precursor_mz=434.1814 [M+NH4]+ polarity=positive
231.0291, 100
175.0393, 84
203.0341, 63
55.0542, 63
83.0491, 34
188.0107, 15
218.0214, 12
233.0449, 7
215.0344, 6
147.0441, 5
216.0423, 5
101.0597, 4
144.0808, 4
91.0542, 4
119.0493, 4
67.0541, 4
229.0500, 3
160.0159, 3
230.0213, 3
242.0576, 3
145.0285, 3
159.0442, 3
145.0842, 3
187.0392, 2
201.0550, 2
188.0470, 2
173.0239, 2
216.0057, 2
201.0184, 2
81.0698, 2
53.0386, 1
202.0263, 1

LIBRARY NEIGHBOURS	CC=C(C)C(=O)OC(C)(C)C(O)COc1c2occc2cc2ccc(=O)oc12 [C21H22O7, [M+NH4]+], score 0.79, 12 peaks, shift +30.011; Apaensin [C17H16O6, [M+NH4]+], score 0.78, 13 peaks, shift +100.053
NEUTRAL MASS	416.1471
FORMULA	C22H24O8
CLASS	Phenylpropanoids and polyketides > Coumarins and derivatives > Furanocoumarins
SMILES	CC=C(C)C(=O)OC(COc1c2occc2c(OC)c2ccc(=O)oc12)C(C)(C)O
NAME	[3-Hydroxy-1-(4-methoxy-7-oxofuro[3,2-g]chromen-9-yl)oxy-3-methylbutan-2-yl] (E)-2-methylbut-2-enoate
INSTRUMENT	Orbitrap ID-X
COLLISION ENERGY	NCE 60%
